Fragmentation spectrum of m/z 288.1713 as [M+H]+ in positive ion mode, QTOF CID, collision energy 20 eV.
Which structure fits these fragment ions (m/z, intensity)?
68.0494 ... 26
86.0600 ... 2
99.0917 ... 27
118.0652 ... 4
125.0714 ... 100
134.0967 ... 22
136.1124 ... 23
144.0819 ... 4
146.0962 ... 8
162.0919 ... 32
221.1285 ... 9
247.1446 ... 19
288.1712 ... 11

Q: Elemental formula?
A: C16H21N3O2
Q: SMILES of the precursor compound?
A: CCCc1ccccc1NC(=O)C(=O)N(C)C(C)CC#N
